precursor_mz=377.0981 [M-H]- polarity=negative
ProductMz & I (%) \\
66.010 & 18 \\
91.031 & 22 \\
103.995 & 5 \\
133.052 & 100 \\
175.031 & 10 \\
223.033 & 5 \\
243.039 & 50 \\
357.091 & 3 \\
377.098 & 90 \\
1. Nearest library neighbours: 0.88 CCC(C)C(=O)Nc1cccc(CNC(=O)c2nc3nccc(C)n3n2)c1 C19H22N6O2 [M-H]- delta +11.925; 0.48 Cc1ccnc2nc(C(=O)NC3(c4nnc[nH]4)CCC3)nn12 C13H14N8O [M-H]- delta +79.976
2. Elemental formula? C16H13F3N6O2
3. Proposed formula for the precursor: C16H12F3N6O2-
4. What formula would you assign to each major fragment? 243.039 C10H6F3N2O2-; 175.031 C9H4FN2O-; 133.052 C6H5N4-
5. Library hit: 7-methyl-N-{3-[(2,2,2-trifluoroethyl)carbamoyl]phenyl}-[1,2,4]triazolo[1,5-a]pyrimidine-2-carboxamide
6. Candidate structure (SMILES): Cc1ccnc2nc(C(=O)Nc3cccc(C(=O)NCC(F)(F)F)c3)nn12
7. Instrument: Bruker timsTOF Pro 2
8. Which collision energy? stepped 20/40/60 eV
9. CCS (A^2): 191.5
